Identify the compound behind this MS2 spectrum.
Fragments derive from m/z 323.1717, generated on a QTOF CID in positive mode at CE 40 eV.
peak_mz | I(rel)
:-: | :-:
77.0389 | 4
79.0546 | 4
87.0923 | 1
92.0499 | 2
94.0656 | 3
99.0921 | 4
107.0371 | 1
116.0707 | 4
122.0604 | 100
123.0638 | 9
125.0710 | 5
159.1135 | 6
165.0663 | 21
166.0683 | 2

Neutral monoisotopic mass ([M+H]+): 323.1717 - 1.0073 = 322.1644 Da
Accurate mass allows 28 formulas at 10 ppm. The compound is C15H22N4O4 (+1.0 ppm, 7 rings plus double bonds).
Key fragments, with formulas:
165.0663 C8H9N2O2+, loss of C7H14N2O2
159.1135 C7H15N2O2+, loss of C8H8N2O2
125.0710 C6H9N2O+, loss of C9H14N2O3
122.0604 C7H8NO+, loss of C8H15N3O3
116.0707 C5H10NO2+, loss of C10H13N3O2
99.0921 C5H11N2+, loss of C10H12N2O4
94.0656 C6H8N+, loss of C9H15N3O4
77.0389 C6H5+, loss of C9H18N4O4
Parts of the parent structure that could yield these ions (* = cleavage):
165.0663 *C(=O)NCc1cccc(OC)n1
159.1135 *N1CCN(C(=O)COC)CC1
125.0710 *CC(=O)N1CCN(*)CC1
122.0604 *Cc1cccc(OC)n1
Identified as COCC(=O)N1CCN(C(=O)NCc2cccc(OC)n2)CC1 (molecular formula C15H22N4O4).
